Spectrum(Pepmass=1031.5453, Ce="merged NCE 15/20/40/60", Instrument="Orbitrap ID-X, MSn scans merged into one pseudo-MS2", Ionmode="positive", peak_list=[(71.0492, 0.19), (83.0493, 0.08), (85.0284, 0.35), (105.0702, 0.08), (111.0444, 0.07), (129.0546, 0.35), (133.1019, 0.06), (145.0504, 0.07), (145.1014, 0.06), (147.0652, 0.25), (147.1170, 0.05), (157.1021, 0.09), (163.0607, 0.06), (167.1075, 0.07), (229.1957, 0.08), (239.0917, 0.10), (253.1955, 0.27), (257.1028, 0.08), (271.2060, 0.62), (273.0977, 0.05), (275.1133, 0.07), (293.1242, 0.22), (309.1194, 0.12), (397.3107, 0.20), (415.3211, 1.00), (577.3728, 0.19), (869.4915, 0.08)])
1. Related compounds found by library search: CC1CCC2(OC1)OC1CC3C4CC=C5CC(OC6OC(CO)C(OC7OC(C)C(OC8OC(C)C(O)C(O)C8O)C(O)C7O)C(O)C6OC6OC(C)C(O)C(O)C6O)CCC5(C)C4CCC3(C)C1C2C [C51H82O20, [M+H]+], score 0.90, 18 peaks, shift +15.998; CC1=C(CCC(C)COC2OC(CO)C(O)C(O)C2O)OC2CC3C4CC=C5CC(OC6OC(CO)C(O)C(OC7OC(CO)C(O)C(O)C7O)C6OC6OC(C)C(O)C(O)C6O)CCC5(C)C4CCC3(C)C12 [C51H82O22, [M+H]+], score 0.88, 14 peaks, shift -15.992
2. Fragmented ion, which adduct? [M+H]+
3. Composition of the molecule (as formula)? C51H82O21
4. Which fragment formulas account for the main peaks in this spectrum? 147.0652 C6H11O4+; 129.0546 C6H9O3+; 85.0284 C4H5O2+
5. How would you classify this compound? Steroidal glycosides
6. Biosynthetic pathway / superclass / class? Terpenoids > Steroids
7. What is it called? Pseudoprotodioscin
8. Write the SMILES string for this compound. CC1=C(CCC(C)COC2OC(CO)C(O)C(O)C2O)OC2CC3C4CC=C5CC(OC6OC(CO)C(OC7OC(C)C(O)C(O)C7O)C(O)C6OC6OC(C)C(O)C(O)C6O)CCC5(C)C4CCC3(C)C12
9. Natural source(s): Smilax china, Dioscorea panthaica, Smilax stans and 8 more
